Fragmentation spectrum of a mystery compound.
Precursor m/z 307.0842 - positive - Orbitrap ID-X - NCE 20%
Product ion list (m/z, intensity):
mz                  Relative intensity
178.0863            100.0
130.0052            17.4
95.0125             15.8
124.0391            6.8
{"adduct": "[M+H]+", "formula": "C15H15ClN2O3", "smiles": "O=C(c1ccco1)N1CCC(Oc2ccncc2Cl)CC1"}
